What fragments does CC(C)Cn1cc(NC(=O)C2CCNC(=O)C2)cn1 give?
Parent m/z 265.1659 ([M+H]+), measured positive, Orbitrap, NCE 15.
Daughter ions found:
(126.0547,0.31) C6H8NO2+; (140.1180,0.82) C7H14N3+; (208.1081,0.02) C10H14N3O2+; (247.1553,0.09) C13H19N4O+; (248.1395,0.11) C13H18N3O2+; (265.1660,1.00) C13H21N4O2+
